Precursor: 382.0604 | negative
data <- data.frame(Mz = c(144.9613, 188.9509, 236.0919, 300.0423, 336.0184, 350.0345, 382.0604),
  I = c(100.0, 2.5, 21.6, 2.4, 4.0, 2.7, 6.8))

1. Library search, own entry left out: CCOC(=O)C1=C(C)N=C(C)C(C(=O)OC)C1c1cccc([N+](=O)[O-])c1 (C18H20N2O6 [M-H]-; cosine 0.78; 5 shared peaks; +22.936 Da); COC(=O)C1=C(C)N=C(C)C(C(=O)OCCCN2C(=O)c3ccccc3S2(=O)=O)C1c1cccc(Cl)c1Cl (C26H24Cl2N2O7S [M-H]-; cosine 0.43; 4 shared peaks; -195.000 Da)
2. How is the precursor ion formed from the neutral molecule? [M-H]-
3. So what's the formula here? C18H19Cl2NO4
4. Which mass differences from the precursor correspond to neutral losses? C2H6O (ethanol) to 336.0184
5. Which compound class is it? Organoheterocyclic compounds > Pyridines and derivatives > Hydropyridines
6. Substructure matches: ester, methoxy, benzene ring, aryl chloride
7. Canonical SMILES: CCOC(=O)C1=C(C)NC(C)=C(C(=O)OC)C1c1cccc(Cl)c1Cl
8. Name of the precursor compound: felodipine
9. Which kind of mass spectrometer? Orbitrap ID-X
10. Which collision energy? merged NCE 15/20/60
